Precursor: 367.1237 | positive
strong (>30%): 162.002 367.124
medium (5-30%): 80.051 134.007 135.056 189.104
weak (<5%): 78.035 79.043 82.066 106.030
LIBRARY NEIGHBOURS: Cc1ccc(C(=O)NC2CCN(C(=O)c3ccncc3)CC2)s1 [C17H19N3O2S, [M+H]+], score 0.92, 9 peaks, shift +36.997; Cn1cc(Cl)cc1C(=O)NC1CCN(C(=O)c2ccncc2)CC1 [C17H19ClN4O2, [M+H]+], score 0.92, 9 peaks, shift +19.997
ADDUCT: [M+H]+
CANDIDATE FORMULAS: C13H20F2N4O4S (-2.5 ppm), C14H26Cl2F2O4 (-3.3 ppm), C19H18N4O2S (+3.8 ppm), C15H24ClFN2O3S (-4.4 ppm); 119 CHNOPSFCl formulas within 10 ppm
FORMULA: C19H18N4O2S
PRECURSOR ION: C19H19N4O2S+
SMILES: N1(C(=O)c2ccncc2)CCC(NC(=O)c2ccc3ncsc3c2)CC1
NAME: N-[1-(pyridine-4-carbonyl)piperidin-4-yl]-1,3-benzothiazole-6-carboxamide
INSTRUMENT: Bruker timsTOF Pro 2
COLLISION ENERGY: 20/40/60 eV combined
CCS: 199.7
